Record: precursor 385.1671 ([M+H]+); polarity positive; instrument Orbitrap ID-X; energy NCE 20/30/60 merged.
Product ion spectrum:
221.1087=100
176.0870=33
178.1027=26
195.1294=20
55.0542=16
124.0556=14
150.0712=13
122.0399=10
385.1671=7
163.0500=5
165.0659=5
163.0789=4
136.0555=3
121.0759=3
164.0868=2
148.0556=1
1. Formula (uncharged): C20H21FN4O3
2. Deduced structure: Cn1c(=O)oc2cc(NC(=O)NCC3CCN(c4ccc(F)cc4)C3)ccc21
